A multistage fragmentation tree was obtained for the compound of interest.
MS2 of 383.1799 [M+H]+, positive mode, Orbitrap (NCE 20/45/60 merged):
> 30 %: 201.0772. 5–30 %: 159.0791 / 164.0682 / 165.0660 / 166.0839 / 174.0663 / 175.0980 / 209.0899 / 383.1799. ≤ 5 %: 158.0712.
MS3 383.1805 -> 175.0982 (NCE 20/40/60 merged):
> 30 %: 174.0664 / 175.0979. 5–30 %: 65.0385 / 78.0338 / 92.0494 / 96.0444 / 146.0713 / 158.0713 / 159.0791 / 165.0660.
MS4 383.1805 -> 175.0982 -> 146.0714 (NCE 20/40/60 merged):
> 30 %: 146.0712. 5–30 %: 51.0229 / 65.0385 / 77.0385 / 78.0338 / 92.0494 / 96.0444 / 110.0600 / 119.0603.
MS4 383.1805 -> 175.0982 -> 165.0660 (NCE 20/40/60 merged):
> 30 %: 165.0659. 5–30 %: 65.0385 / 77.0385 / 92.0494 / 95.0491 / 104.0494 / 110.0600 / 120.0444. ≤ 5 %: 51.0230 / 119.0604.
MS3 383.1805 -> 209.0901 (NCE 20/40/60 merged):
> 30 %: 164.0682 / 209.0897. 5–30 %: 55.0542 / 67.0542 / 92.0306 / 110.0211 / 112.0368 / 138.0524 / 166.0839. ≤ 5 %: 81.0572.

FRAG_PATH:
C17H22F3N6O+ -(C8H11F3N2O)-> C9H11N4+ -(CH3N)-> C8H8N3+
C17H22F3N6O+ -(C9H10N4)-> C8H12F3N2O+
1. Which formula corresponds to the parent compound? C17H21F3N6O
2. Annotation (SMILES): O=C(NCc1ccnc(-n2ccnc2)c1)NCC1CCN(CC(F)(F)F)C1
